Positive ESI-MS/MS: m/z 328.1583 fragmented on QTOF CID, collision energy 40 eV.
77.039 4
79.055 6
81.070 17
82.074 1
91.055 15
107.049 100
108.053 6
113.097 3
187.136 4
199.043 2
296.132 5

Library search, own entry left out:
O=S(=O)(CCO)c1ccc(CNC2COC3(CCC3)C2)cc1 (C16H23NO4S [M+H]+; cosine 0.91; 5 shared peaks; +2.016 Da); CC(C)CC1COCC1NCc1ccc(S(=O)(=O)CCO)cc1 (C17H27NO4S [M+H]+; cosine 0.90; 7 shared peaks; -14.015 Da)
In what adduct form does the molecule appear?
[M+H]+
Possible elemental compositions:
C16H25NO4S (+1.8 ppm), C15H28Cl2FNO (-6.6 ppm), C12H18F5N5 (+8.5 ppm); 35 CHNOPSFCl formulas within 10 ppm
Which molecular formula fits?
C16H25NO4S
Fragmentation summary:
107.049 C7H7O+; 91.055 C7H7+; 81.070 C6H9+
Q: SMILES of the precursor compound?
C(CO)S(=O)(=O)c1ccc(CNC2CCCCC2OC)cc1
